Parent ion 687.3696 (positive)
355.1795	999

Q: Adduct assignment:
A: [2M+Na]+
Q: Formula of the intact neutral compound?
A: C19H25FN2O2
Q: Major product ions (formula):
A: 355.1795 C19H25FN2NaO2+
Q: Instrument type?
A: Bruker timsTOF Pro 2
Q: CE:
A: 40 eV
Q: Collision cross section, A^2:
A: 258.1
